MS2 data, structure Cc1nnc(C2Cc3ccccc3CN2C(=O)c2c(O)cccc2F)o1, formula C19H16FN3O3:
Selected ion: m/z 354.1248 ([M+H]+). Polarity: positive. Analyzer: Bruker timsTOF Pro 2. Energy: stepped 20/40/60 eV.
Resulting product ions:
216.1136=0.06
139.0196=0.09
132.0814=1.00
130.0657=0.20
117.0577=0.04
115.0546=0.03
85.0401=0.02
Collision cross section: 175.8
